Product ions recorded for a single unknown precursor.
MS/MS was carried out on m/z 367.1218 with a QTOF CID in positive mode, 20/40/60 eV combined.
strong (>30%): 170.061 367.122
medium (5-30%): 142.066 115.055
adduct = [M+H]+
neutral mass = 366.1135
precursor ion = C21H20ClN2O2+
fragments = 170.061 C11H8NO+, 142.066 C10H8N+, 115.055 C9H7+
formula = C21H19ClN2O2
groups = amide, benzene ring, pyridine, morpholine, aryl chloride
smiles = Cc1ccc2cccc(C(=O)N3CCOC(c4cccc(Cl)c4)C3)c2n1
